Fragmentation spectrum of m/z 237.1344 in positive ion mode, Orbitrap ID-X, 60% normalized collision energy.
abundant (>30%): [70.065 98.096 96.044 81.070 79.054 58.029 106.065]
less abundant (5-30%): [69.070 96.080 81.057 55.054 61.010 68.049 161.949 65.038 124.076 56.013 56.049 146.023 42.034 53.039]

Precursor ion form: [M+H-H2O]+. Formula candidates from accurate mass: C9H20F2N4S (+0.1 ppm), C11H18N4O3 (-0.8 ppm), C6H19ClN8O (+2.6 ppm), C10H22O7 (+4.5 ppm). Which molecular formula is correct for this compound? C11H18N4O3. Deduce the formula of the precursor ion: C11H17N4O2+. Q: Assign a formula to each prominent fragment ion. 98.096 C6H12N+, 96.044 C5H6NO+, 70.065 C4H8N+. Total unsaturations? 5. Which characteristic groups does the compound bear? alcohol; urea; piperidine. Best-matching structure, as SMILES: Cc1nc(CNC(=O)N2CCCC(C)(O)C2)no1.
